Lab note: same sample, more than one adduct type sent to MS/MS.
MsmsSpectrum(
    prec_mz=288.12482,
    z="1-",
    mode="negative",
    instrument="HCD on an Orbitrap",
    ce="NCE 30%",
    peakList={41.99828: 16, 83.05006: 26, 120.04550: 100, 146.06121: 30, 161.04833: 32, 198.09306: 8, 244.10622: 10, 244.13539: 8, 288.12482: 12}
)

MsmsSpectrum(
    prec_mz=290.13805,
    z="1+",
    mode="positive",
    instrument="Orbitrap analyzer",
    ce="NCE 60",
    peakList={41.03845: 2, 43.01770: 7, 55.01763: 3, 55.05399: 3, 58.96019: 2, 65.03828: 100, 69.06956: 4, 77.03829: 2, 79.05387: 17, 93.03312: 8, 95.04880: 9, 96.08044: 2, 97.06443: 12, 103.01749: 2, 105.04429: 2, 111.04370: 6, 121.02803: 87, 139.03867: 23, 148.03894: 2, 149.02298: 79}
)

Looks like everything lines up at 289.1321 from 288.12482 as [M-H]-, 289.1308 from 290.13805 as [M+H]+ neutral.
Which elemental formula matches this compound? C16H19NO4
Main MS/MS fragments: from the [M+H]+ precursor, 149.02298 C8H5O3+, 121.02803 C7H5O2+, 97.06443 C6H9O+, 79.05387 C6H7+, 65.03828 C5H5+
Which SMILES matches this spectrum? CCOC1CC2(C1)CC2NC(=O)c1cccc(C(=O)O)c1
